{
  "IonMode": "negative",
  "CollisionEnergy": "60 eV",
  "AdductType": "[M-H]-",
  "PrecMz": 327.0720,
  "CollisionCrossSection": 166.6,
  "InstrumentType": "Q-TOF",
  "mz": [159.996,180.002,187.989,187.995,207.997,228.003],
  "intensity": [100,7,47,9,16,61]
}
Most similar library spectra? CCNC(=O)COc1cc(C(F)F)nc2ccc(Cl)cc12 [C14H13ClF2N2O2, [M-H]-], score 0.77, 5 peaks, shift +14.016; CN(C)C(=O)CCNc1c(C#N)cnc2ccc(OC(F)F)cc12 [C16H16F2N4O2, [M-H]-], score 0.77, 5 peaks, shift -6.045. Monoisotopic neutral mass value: 328.0790. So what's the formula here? C15H15ClF2N2O2. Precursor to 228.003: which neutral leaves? C5H9NO. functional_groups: amide; benzene ring; pyridine; aryl chloride. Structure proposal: CC(C)NC(=O)COc1cc(C(F)F)nc2ccc(Cl)cc12.
